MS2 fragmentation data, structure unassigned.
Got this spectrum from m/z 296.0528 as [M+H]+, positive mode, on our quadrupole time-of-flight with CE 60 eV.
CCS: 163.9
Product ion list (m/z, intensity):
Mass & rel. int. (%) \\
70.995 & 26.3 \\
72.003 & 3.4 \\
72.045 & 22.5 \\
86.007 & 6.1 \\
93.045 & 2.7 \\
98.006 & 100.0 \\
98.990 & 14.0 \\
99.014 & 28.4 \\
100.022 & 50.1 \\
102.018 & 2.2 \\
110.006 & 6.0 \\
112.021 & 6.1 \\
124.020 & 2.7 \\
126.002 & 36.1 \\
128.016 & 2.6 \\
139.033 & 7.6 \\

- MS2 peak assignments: 139.033 C6H7N2S+, 126.002 C5H4NOS+, 100.022 C4H6NS+, 99.014 C4H5NS+, 98.990 C4H3OS+, 98.006 C4H4NS+, 86.007 C3H4NS+, 72.045 C3H6NO+
- Which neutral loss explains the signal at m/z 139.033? C6H7NO2S
- Anyone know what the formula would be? C12H13N3O2S2
- Which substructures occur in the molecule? amide, morpholine, thiazole
- Inferred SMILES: O=C(Cc1cncs1)N1CCOC(c2nccs2)C1
